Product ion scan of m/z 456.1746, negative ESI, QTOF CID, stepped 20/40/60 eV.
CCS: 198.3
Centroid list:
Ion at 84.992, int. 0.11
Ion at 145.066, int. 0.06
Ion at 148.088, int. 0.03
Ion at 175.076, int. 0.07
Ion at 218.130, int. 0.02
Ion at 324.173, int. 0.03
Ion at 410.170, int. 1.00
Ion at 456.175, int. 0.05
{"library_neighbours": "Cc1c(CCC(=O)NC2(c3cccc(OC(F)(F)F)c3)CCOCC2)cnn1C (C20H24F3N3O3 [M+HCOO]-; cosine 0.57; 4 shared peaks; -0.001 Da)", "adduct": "[M+HCOO]-", "formula": "C20H24F3N3O3", "precursor_ion": "C21H25F3N3O5-", "smiles": "FC(F)(F)Oc1cccc(C2(NC(=O)CCc3cn(C)nc3C)CCOCC2)c1"}
